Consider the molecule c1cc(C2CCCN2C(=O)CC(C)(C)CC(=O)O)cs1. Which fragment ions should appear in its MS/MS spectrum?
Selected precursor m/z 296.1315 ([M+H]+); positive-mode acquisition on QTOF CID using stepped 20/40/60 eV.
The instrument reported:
#mass/charge|Relative|ion
278.122|1.000|C15H20NO2S+
137.043|0.900|C8H9S+
97.011|0.415|C5H5S+
103.055|0.184|
296.132|0.127|C15H22NO3S+
142.087|0.116|C7H12NO2+
135.027|0.095|C8H7S+
91.055|0.075|
